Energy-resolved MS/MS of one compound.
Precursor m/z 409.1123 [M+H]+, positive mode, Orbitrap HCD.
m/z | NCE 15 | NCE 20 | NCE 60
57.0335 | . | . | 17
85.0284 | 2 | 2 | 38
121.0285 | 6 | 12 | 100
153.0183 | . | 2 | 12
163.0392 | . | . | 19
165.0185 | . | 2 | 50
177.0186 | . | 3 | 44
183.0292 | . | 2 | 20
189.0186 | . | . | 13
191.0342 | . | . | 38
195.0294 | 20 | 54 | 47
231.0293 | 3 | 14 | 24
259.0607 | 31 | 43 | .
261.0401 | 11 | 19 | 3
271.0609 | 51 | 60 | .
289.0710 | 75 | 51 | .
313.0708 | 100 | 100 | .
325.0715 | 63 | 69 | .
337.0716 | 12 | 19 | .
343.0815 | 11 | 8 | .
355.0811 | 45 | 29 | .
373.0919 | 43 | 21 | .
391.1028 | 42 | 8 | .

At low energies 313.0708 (C17H13O6+) dominates the spectrum; 121.0285 (C7H5O2+) does so at high energies.
1. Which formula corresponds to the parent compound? C19H20O10
2. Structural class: Organooxygen compounds / Carbohydrates and carbohydrate conjugates
3. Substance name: Iriflophenone 3-C-glucoside
4. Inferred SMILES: O=C(c1ccc(O)cc1)c1c(O)cc(O)c(C2OC(CO)C(O)C(O)C2O)c1O
5. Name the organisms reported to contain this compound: Aquilaria sinensis
